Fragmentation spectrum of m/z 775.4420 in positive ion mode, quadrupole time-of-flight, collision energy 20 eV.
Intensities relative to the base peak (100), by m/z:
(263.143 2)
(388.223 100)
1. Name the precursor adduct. [2M+H]+
2. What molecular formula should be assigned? C21H29N3O4
3. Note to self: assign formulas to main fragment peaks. 388.223 C21H30N3O4+
4. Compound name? 4-[3-(1,3-dioxaindan-5-yl)propanoyl]-N-cyclohexylpiperazine-1-carboxamide
5. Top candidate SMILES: C1CN(C(=O)NC2CCCCC2)CCN1C(=O)CCc1ccc2c(c1)OCO2
